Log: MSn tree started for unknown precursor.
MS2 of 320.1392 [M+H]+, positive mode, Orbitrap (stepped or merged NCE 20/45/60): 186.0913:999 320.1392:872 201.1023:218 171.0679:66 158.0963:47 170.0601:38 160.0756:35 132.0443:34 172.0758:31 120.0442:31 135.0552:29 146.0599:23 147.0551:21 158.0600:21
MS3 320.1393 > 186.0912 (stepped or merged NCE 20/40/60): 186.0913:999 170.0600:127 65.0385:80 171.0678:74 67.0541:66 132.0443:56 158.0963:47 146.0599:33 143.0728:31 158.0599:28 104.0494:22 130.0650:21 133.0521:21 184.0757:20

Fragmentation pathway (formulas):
C19H18N3O2+ -(C7H6N2O)-> C12H12NO+
FORMULA: C19H17N3O2
NAME: 2-[1-(1,3-Benzoxazol-2-yl)piperidin-3-yl]-1,3-benzoxazole
SMILES: C1CCN(c2nc3ccccc3o2)CC1c1nc2ccccc2o1
